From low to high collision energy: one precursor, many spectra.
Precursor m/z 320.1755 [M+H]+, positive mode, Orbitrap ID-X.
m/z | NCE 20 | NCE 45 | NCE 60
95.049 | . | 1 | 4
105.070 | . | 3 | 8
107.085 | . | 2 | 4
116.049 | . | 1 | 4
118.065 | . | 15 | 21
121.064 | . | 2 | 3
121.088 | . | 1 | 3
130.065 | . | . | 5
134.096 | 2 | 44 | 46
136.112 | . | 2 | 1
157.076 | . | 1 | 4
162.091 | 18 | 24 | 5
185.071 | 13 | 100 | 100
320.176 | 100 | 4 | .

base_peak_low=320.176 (C20H22N3O+); base_peak_high=185.071 (C11H9N2O+)
Dominant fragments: 185.071 C11H9N2O+; 162.091 C10H12NO+; 134.096 C9H12N+; 118.065 C8H8N+. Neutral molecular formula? C20H21N3O. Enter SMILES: Cc1ccc(N(C)C(=O)c2cnn(-c3ccccc3)c2C)c(C)c1. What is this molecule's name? N-(2,4-dimethylphenyl)-N,5-dimethyl-1-phenyl-1H-pyrazole-4-carboxamide.
